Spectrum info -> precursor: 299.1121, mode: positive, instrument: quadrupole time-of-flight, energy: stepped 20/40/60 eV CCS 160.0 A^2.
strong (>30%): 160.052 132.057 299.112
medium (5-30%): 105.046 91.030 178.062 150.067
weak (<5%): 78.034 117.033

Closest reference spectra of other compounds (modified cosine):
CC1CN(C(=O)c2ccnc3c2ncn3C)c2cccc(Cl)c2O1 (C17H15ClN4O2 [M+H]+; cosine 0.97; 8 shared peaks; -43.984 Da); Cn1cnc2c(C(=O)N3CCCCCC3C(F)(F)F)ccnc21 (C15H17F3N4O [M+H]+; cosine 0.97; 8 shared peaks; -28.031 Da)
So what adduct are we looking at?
[M+H]+
Which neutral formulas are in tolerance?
C8H19FN6OS2 (+0.8 ppm), C9H19ClN4O5 (+1.4 ppm), C13H13F3N4O (+2.3 ppm), C15H19FO3S (+3.1 ppm); 39 CHNOPSFCl formulas within 10 ppm
Formula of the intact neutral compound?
C13H13F3N4O
Q: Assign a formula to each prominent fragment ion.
160.052 C8H6N3O+
Resolved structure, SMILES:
CN(C(=O)c1ccnc2c1ncn2C)C1(C(F)(F)F)CC1
